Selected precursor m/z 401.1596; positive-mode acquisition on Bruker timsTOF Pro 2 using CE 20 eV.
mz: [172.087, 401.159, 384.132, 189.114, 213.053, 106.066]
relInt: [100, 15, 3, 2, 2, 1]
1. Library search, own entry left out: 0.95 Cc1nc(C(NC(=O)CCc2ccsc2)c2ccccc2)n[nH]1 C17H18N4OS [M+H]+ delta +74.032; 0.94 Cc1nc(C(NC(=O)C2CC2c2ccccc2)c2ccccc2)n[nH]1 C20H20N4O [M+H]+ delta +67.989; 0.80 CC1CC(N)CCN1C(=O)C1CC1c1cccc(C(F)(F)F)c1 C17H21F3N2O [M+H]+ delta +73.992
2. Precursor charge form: [M+H]+
3. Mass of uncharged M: 400.1511
4. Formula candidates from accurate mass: C18H20F4N4O2 (+0.2 ppm), C21H19F3N4O (+3.1 ppm), C16H25F4N2O3P (-3.9 ppm), C16H26F2O9 (-5.4 ppm); 137 CHNOPSFCl formulas within 10 ppm
5. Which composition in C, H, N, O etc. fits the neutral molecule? C21H19F3N4O
6. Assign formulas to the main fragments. 172.087 C10H10N3+
7. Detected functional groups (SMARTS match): amide; benzene ring; trifluoromethyl
8. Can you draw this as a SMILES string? Cc1nc(C(NC(=O)C2CC2c2ccc(C(F)(F)F)cc2)c2ccccc2)n[nH]1
